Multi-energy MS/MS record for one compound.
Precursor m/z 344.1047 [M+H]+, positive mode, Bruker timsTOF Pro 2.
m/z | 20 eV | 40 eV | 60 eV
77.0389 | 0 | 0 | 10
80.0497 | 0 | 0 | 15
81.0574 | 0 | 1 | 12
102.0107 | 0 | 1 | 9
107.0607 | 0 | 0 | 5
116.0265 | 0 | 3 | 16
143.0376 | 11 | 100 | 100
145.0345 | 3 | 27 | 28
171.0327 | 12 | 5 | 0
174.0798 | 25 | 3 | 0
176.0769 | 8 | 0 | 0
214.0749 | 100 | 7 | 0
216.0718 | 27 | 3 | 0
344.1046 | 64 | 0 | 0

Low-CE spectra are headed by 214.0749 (C9H13ClN3O+); high-CE spectra are headed by 143.0376 (C6H8ClN2+).
{"fragments": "214.0749 C9H13ClN3O+, 174.0798 C7H13ClN3+, 171.0327 C7H8ClN2O+, 143.0376 C6H8ClN2+, 80.0497 C5H6N+", "formula": "C14H19Cl2N5O", "smiles": "Cc1nn(CCNC(=O)Cn2nc(C)c(Cl)c2C)c(C)c1Cl"}
